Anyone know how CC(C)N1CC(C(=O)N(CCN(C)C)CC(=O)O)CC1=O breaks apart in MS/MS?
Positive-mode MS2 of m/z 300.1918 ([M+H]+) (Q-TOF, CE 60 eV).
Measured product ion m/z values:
mz,intensity
72.0805,4
84.0440,5
99.0437,6
102.0550,20
110.0600,8
156.0660,100
Ion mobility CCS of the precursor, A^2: 169.2
